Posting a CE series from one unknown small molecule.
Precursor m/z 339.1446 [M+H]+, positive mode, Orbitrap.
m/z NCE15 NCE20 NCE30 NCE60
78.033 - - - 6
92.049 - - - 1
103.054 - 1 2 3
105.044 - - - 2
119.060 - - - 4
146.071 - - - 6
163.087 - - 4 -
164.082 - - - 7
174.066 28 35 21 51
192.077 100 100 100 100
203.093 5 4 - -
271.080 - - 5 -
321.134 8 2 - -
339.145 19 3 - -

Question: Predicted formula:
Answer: C18H18N4O3
Question: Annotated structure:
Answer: O=C(O)C(CNC(=O)c1cnn2c(C)cc(C)nc12)c1ccccc1
